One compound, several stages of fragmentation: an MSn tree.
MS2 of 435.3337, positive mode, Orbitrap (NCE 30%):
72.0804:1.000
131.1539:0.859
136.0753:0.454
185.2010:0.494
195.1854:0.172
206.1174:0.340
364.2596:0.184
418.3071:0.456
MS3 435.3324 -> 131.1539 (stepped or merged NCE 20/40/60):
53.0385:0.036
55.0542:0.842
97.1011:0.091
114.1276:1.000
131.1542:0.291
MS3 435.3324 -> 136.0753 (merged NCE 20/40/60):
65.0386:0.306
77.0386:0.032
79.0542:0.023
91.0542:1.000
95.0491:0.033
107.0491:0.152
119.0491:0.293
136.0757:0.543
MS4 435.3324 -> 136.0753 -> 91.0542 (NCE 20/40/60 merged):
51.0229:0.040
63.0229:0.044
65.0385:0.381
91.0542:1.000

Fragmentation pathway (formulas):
C24H43N4O3+ -(C17H24N2O3)-> C7H19N2+
C24H43N4O3+ -(C16H33N3O2)-> C8H10NO+ -(CH3NO)-> C7H7+
Note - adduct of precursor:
[M+H]+
MolecularFormula:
C24H42N4O3
Which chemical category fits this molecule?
Organic acids and derivatives > Carboxylic acids and derivatives > Amino acids, peptides, and analogues
Annotated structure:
CCCC(=O)NC(Cc1ccc(O)cc1)C(=O)NCCCCCCCNCCCCN
Compound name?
Philanthotoxin-74
